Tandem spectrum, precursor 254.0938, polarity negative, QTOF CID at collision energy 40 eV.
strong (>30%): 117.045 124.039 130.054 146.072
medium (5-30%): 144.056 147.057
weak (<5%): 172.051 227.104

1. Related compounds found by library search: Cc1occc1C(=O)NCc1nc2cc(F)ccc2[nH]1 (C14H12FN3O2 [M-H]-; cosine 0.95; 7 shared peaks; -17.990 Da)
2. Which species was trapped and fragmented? [M-H]-
3. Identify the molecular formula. C14H13N3O2
4. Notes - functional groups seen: amide, benzene ring, furan, imidazole
5. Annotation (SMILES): Cc1occc1C(=O)NCc1nc2ccccc2[nH]1
6. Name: N-[(1H-1,3-benzodiazol-2-yl)methyl]-2-methylfuran-3-carboxamide
